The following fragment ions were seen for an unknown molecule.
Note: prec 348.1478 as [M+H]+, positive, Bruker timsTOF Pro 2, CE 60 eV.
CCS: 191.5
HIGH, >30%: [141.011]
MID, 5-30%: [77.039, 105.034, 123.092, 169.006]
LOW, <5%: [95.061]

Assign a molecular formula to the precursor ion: C18H23ClN3O2+. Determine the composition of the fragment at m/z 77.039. C6H5+. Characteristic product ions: 105.034 = benzoyl, 77.039 = phenyl. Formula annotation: C18H22ClN3O2. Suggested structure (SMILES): CCn1cc(C2CCN(Cc3ccc(C(=O)O)c(Cl)c3)CC2)cn1.
